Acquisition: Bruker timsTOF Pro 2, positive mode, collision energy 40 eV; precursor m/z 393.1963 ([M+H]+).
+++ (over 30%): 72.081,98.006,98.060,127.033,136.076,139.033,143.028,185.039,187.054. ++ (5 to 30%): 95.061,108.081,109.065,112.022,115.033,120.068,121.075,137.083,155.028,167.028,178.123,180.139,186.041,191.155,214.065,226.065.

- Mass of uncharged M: 392.1882
- Any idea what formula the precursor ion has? C19H29N4O3S+
- Fragmentation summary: 167.028 C7H7N2OS+, 143.028 C5H7N2OS+, 139.033 C6H7N2S+, 136.076 C8H10NO+, 127.033 C5H7N2S+, 98.060 C5H8NO+, 98.006 C4H4NS+, 72.081 C4H10N+
- Note: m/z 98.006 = C4H4NS+
- Interpret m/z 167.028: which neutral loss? C12H22N2O2
- What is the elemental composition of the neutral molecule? C19H28N4O3S
- Compute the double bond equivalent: 8
- Functional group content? amide, sulfonamide, piperidine, pyrrolidine, pyrazole
- Which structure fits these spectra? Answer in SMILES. C1CC1c1nn(C)cc1S(=O)(=O)N1CCC2(CC1)CC2C(=O)N1CCCC1
